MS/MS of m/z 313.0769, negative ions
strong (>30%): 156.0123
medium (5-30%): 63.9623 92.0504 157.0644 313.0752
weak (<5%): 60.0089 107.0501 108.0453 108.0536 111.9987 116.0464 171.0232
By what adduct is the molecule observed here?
[M-H]-
Computed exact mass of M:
314.0837
Determine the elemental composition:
C15H14N4O2S
Chemical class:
Organoheterocyclic compounds > Azoles > Pyrazoles
Groups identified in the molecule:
aniline nitrogen; sulfonamide; benzene ring; pyrazole
Tentative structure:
Nc1ccc(S(=O)(=O)Nc2ccnn2-c2ccccc2)cc1
Substance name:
sulfaphenazole
Instrument:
Orbitrap ID-X
Which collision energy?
NCE 45
